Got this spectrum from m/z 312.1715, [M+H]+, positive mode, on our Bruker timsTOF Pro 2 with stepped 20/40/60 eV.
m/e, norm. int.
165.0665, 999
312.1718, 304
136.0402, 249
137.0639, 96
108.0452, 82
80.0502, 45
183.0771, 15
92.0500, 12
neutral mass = 311.1634
fragments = 165.0665 C8H9N2O2+, 136.0402 C7H6NO2+, 108.0452 C6H6NO+, 80.0502 C5H6N+
formula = C18H21N3O2
groups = amide, benzene ring
smiles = Cc1nn(C)c(=O)c(C(=O)N2CC(C)Cc3ccccc32)c1C
name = 2,5,6-trimethyl-4-(3-methyl-1,2,3,4-tetrahydroquinoline-1-carbonyl)-2,3-dihydropyridazin-3-one
